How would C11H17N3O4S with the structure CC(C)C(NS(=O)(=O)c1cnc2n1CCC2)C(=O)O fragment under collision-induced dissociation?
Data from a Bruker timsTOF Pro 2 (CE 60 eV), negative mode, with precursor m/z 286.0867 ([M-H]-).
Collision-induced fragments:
BIG PEAKS: 107.0616
MID-SIZE PEAKS: 94.0408, 186.0348, 77.9658, 78.9732
SMALL PEAKS: 105.0461, 63.9619, 158.0030
